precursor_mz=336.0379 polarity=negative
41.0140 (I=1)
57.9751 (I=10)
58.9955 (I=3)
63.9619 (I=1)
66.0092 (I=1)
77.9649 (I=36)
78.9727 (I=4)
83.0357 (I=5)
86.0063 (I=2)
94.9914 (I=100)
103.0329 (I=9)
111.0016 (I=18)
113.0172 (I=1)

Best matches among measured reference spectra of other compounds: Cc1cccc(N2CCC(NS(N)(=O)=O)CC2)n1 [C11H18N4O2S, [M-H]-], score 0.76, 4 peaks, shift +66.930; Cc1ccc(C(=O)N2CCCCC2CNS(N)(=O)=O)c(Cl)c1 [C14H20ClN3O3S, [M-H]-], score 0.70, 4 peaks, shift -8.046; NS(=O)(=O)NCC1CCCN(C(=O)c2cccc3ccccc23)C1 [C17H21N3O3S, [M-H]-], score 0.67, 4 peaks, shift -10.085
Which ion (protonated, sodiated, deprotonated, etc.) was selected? [M-H]-
Which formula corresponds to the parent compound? C8H15N7O2S3
Detected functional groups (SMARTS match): sulfonamide; guanidine; thioether; thiazole
Please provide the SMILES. NC(N)=Nc1nc(CSCCC(N)=NS(N)(=O)=O)cs1
Name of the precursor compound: famotidine
Which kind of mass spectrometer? Orbitrap ID-X
CE: NCE 60%
